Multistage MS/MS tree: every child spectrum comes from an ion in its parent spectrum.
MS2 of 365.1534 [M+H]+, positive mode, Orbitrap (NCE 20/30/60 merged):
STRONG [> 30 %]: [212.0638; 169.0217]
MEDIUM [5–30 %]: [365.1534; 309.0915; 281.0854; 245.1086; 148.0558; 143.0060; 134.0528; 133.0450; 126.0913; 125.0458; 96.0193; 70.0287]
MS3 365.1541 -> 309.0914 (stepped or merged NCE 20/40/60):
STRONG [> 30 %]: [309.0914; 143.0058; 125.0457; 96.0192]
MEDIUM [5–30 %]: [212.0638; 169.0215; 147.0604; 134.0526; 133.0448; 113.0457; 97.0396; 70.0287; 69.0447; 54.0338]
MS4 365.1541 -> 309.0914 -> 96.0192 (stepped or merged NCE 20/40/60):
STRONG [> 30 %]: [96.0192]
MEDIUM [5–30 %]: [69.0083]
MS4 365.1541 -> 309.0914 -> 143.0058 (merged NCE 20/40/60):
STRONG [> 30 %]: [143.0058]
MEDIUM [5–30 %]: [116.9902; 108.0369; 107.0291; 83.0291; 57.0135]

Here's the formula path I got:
C18H23ClFN4O+ -(C4H8)-> C14H15ClFN4O+ -(C11H13ClFN)-> C3H2N3O+
C18H23ClFN4O+ -(C4H8)-> C14H15ClFN4O+ -(C7H10N4O)-> C7H5ClF+
formula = C18H22ClFN4O
smiles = CC(C)(C)n1cc(C(=O)N2CCCC2Cc2c(F)cccc2Cl)nn1
